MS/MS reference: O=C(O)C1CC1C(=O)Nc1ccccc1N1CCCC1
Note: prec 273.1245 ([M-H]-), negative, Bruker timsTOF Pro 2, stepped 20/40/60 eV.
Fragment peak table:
273.125 ... 55.2 = C15H17N2O3-
229.134 ... 100.0 = C14H17N2O-
159.092 ... 9.7 = C10H11N2-
157.073 ... 5.8
84.045 ... 10.7 = C4H6NO-
